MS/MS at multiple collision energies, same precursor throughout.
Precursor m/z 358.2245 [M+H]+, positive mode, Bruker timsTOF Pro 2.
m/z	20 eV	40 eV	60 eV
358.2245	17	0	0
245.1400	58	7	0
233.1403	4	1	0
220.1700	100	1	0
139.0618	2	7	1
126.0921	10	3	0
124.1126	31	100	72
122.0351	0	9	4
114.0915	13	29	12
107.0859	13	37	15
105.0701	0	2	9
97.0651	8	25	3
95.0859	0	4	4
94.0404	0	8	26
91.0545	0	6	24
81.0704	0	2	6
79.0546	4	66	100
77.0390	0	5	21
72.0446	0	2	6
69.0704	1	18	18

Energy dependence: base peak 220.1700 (C14H22NO+) at low CE -> 79.0546 (C6H7+) at high CE.
FRAGMENTS	245.1400 C13H17N4O+, 220.1700 C14H22NO+, 126.0921 C7H12NO+, 124.1126 C8H14N+, 114.0915 C6H12NO+, 107.0859 C8H11+, 97.0651 C6H9O+, 94.0404 C4H4N3+
FORMULA	C19H27N5O2
SMILES	CC1CC(C(=O)N2CCC(NC(=O)c3nccnc3N)C23CCCC3)C1
NAME	3-amino-N-[1-(3-methylcyclobutanecarbonyl)-1-azaspiro[4.4]nonan-4-yl]pyrazine-2-carboxamide
